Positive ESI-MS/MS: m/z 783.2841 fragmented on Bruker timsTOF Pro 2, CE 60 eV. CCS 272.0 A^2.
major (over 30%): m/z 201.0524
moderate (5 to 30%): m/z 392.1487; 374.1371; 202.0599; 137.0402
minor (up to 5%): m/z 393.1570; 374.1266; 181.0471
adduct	[2M+H]+
formula	C21H20F3NO3
smiles	c1ccccc1C1CN(C(=O)c2ccccc2CCC(F)(F)F)CC1C(=O)O
name	rac-(3R,4S)-4-phenyl-1-[2-(3,3,3-trifluoropropyl)benzoyl]pyrrolidine-3-carboxylic acid
